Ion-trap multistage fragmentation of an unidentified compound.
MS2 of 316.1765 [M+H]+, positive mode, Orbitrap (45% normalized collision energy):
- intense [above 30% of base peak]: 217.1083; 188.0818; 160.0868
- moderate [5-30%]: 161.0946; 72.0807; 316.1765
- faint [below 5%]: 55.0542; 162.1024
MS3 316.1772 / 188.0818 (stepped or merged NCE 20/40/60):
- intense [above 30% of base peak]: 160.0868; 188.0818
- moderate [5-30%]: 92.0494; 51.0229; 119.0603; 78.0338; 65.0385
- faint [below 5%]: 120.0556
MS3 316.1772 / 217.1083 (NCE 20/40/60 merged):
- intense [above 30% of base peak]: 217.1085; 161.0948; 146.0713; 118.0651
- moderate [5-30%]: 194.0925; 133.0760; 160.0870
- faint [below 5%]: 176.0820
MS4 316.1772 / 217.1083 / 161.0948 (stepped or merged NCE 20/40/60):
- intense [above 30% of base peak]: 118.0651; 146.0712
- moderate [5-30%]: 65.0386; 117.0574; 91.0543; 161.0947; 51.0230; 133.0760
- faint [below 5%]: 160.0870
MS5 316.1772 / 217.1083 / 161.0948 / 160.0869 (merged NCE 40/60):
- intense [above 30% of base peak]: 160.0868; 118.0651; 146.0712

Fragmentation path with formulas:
C16H22N5O2+, minus C6H12N2O gives C10H10N3O+
C16H22N5O2+, minus C5H9NO gives C11H13N4O+, minus C2H2NO gives C9H11N3+, minus H gives C9H10N3+
{"formula": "C16H21N5O2", "smiles": "Cc1cc(C(=O)N2CC(=O)NCC2(C)C)c2c(C)nn(C)c2n1"}
